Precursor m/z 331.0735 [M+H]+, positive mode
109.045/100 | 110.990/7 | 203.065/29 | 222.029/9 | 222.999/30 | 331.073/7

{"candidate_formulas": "C13H12F2N2O6 (-0.4 ppm), C17H15FN2S2 (+0.5 ppm), C11H15ClN6O2S (-1.1 ppm), C14H13F3N2O2S (+3.8 ppm); 45 CHNOPSFCl formulas within 5 ppm", "formula": "C17H15FN2S2", "fragments": "222.029 C10H10N2S2+; 109.045 C7H6F+", "smiles": "Cc1nc(SCc2ccc(F)cc2)c2c3c(sc2n1)CCC3", "instrument": "Orbitrap ID-X", "collision_energy": "NCE 45%"}
